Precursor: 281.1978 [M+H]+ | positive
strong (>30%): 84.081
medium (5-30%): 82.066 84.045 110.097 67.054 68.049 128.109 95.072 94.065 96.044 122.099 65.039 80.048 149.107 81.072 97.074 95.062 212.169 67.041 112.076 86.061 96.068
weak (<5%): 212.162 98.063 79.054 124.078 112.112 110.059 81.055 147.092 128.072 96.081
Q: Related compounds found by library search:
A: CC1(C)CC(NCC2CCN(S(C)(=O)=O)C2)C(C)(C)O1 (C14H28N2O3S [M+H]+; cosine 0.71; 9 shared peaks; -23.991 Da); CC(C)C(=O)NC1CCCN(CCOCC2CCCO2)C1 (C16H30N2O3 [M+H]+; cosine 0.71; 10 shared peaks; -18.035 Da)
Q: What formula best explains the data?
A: C14H24N4O2
Q: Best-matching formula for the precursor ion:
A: C14H25N4O2+
Q: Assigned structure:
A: CC(C)COC1CCN(C(=O)CCn2ccnn2)CC1
Q: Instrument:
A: Bruker timsTOF Pro 2
Q: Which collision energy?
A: 60 eV
Q: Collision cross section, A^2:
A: 175.2
